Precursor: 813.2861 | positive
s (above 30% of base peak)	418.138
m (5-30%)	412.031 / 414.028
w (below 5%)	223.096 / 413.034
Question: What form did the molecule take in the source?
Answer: [2M+Na]+
Question: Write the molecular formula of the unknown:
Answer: C21H21N3O5
Question: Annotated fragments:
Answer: 418.138 C21H21N3NaO5+
Question: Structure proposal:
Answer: COC(=O)CC(NC(=O)c1cnc2ccccc2n1)c1ccc(OC)c(OC)c1
Question: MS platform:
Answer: Bruker timsTOF Pro 2
Question: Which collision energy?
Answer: 20/40/60 eV combined
Question: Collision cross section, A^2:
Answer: 283.3
